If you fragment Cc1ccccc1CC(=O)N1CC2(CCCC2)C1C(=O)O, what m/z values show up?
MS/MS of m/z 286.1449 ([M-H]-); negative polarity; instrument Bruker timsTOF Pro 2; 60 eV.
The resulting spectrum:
72.010:375,125.060:265,130.041:26,131.050:129,154.088:999
CCS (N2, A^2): 171.7
